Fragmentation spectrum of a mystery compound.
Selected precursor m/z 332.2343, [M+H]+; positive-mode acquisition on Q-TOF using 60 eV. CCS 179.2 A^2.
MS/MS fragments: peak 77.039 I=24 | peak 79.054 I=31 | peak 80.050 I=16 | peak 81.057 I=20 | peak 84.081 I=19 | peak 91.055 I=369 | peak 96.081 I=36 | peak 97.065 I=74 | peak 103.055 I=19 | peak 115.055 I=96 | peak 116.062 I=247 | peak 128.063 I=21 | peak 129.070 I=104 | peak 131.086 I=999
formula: C19H29N3O2
smiles: CN(C)C1(CNC(=O)NCc2ccc3c(c2)CCC3)CCOCC1
